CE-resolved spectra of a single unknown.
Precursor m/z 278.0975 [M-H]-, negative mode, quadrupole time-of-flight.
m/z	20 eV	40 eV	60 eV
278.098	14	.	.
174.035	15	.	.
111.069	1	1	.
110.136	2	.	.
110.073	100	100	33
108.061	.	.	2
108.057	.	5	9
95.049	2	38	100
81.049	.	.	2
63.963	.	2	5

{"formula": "C13H17N3O2S", "smiles": "Cc1cc(NS(=O)(=O)CCc2ccccc2)n(C)n1"}
